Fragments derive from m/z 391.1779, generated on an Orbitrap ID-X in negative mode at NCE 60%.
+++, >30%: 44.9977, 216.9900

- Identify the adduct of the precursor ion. [M+HCOO]-
- Which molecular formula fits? C21H22N4O
